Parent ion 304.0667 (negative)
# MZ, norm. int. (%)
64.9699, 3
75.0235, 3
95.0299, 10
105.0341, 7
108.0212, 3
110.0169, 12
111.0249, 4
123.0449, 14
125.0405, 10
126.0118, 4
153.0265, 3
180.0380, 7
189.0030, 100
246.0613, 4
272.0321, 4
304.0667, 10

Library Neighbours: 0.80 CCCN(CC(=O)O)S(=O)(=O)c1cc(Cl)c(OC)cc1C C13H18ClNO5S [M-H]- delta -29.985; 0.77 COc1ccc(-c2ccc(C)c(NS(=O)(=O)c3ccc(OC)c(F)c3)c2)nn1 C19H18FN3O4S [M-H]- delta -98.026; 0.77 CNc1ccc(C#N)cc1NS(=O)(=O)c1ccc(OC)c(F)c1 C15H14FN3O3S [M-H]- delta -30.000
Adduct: [M-H]-
Neutral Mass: 305.0733
Candidate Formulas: C12H14ClF2N3O2 (-0.9 ppm), C8H12F5N5S (+2.0 ppm), C12H16FNO5S (+2.1 ppm), C15H13ClFN3O (+2.8 ppm); 25 CHNOPSFCl formulas within 5 ppm
Formula: C12H16FNO5S
Precursor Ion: C12H15FNO5S-
Rdbe: 5
Smiles: CCCN(CC(=O)O)S(=O)(=O)c1ccc(OC)c(F)c1
Instrument: Orbitrap ID-X
Collision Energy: NCE 20/30/60 merged
